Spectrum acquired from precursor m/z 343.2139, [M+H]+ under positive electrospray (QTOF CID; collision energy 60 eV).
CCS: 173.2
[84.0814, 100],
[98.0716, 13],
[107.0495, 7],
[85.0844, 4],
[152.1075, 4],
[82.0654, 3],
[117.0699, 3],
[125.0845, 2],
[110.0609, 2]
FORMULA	C19H26N4O2
PRECURSOR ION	C19H27N4O2+
FRAGMENTS	107.0495 C7H7O+, 98.0716 C4H8N3+, 84.0814 C5H10N+
RDBE	9
SMILES	Cc1nc(C)n(C2CCCN(C(=O)CCCOc3ccccc3)C2)n1
